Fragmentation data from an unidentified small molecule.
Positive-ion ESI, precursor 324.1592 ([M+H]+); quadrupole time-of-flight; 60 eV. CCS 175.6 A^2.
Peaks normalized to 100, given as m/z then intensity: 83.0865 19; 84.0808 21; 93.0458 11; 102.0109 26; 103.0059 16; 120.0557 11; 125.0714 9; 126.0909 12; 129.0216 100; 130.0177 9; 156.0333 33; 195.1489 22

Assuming [M+H]+, subtracting the adduct gives 324.1592 - 1.0073 = 323.1519 Da for the neutral.
formula_candidates=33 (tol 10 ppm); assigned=C15H22ClN5O; error=+2.0 ppm; rdbe=7
What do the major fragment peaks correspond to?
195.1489 C11H19N2O+, loss of C4H4ClN3
156.0333 C6H7ClN3+, loss of C9H16N2O
126.0909 C7H12NO+, loss of C8H11ClN4
84.0808 C5H10N+, loss of C10H13ClN4O; tetrahydropyridinium (piperidine type)
83.0865 C6H11+, loss of C9H12ClN5O
Give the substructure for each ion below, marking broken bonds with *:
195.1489 *CCN(CC*)C(=O)N1CCC(C)CC1
126.0909 *C(=O)N1CCC(C)CC1
84.0808 *C1CCN(*)CC1
83.0865 *CCC(C)CC*
Identified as CC1CCN(C(=O)N2CCN(c3ncncc3Cl)CC2)CC1 (molecular formula C15H22ClN5O).
